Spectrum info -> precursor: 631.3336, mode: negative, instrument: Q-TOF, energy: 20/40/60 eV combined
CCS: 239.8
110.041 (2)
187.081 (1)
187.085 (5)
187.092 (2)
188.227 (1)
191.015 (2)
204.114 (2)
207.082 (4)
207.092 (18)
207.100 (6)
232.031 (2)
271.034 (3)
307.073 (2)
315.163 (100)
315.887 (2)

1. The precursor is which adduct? [2M-H]-
2. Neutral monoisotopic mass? 316.1699
3. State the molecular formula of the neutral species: C17H21FN4O
4. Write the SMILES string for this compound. CCc1cc(CNC(=O)C2CCN(c3ccccc3F)C2)[nH]n1
